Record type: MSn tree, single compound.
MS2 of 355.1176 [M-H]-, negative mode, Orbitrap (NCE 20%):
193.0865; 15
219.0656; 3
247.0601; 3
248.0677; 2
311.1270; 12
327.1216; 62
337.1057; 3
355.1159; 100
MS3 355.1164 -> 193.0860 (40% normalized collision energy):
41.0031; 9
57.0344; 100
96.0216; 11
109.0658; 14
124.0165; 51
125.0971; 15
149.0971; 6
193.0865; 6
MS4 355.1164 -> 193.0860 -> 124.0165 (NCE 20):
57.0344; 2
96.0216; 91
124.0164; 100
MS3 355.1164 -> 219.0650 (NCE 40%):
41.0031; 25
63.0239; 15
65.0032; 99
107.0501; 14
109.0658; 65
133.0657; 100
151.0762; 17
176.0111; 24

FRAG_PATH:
C20H19O6- -(C9H6O3)-> C11H13O3- -(C5H9)-> C6H4O3-
C20H19O6- -(C8H8O2)-> C12H11O4-
Molecular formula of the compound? C20H20O6
Based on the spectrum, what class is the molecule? Flavonoids / Flavans
Any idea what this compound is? (2S,3S)-3,5,7-Trihydroxy-2-(4-hydroxyphenyl)-8-(3-methylbut-2-enyl)-2,3-dihydrochromen-4-one
Write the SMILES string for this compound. CC(C)=CCc1c(O)cc(O)c2c1OC(c1ccc(O)cc1)C(O)C2=O
